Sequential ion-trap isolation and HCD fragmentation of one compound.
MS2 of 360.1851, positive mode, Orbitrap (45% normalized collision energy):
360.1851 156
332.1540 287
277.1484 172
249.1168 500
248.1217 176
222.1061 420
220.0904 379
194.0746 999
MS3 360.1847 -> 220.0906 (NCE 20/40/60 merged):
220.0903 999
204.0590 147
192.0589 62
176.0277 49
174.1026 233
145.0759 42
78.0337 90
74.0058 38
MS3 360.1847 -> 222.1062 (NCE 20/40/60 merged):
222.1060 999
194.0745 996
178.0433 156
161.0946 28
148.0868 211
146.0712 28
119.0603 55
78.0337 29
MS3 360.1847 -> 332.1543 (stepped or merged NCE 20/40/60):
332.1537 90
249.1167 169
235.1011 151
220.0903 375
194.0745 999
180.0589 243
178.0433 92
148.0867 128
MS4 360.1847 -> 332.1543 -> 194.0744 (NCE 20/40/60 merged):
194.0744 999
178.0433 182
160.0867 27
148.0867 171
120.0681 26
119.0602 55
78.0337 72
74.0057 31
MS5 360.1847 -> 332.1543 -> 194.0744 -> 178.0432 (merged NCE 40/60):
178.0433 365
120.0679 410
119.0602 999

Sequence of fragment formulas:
C18H26N5OS+ -(C7H12N2O)-> C11H14N3S+
C18H26N5OS+ -(C7H10N2O)-> C11H16N3S+
C18H26N5OS+ -(C2H4)-> C16H22N5OS+ -(C7H10N2O)-> C9H12N3S+ -(CH4)-> C8H8N3S+
1. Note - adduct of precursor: [M+H]+
2. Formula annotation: C18H25N5OS
3. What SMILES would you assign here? CSc1nc(C2CCC2)cc(N2CCN(Cc3cc(C)on3)CC2)n1
